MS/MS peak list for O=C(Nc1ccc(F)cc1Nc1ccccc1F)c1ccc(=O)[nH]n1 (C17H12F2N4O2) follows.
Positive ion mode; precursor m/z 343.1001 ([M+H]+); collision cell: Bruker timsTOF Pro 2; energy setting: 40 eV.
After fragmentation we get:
strong (>30%): 95.0245 [C4H3N2O+] 123.0198 [C5H3N2O2+] 305.0844 325.0908 [C17H11F2N4O+]
medium (5-30%): 200.0749 [C12H9FN2+] 221.0897 [C12H11F2N2+] 242.0662 255.0737 267.0732 268.0807 269.0881 277.0889 [C16H10FN4+]
Collision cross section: 177.9
